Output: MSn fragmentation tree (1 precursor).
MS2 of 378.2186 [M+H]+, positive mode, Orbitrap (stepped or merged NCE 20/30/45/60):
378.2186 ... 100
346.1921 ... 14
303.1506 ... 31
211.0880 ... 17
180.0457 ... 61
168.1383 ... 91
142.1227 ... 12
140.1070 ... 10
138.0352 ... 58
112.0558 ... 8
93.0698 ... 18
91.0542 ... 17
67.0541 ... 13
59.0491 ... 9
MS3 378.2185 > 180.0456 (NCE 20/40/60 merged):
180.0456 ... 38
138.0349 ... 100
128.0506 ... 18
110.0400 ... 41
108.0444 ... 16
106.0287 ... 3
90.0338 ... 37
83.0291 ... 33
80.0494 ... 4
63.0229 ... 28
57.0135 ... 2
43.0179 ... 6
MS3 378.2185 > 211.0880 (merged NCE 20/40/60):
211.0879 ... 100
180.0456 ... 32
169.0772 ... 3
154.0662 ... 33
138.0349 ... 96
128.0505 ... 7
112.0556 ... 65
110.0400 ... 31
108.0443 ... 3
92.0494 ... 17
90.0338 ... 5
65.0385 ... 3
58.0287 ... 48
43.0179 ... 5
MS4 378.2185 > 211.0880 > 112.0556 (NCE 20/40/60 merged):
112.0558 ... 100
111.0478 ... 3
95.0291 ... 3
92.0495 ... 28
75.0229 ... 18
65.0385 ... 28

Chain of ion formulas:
C20H29FN3O3+ -(C11H22N2O)-> C9H7FNO2+
C20H29FN3O3+ -(C10H17NO)-> C10H12FN2O2+ -(C4H5NO2)-> C6H7FN+
FORMULA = C20H28FN3O3
SMILES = c1(NC(C)=O)ccc(C(=O)N(C)C2CC3CCC(C2)N3CCOC)cc1F
